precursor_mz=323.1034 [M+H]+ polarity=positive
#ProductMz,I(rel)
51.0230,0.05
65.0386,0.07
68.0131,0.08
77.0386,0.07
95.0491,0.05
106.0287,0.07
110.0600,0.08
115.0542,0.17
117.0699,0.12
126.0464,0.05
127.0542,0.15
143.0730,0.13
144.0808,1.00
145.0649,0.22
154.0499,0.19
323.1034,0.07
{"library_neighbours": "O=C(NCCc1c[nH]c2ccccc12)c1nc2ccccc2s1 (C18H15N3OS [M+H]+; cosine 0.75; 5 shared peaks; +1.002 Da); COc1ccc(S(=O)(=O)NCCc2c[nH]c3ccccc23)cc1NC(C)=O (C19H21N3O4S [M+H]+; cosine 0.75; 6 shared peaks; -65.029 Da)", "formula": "C18H14N2O4", "precursor_ion": "C18H15N2O4+", "fragments": "154.0499 C7H8NO3+, 144.0808 C10H10N+, 143.0730 C10H9N+, 127.0542 C10H7+, 110.0600 C6H8NO+", "name": "FzM1.8", "smiles": "O=C(Nc1cc(O)cc(C(=O)O)c1)Nc1ccc2ccccc2c1", "instrument": "Orbitrap ID-X, MSn scans merged into one pseudo-MS2", "collision_energy": "NCE 20/30/40/60 merged"}
